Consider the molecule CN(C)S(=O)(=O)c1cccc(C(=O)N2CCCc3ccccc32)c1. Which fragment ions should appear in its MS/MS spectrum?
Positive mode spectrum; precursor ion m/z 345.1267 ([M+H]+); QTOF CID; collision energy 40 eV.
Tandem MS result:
dominant at m/z 168.996 / 210.092 / 212.038.
intermediate at m/z 105.034 / 121.029 / 182.061 / 236.107.
minor at m/z 120.021 / 132.045 / 136.076 / 170.992 / 184.043 / 208.076 / 214.035 / 235.100 / 237.115.
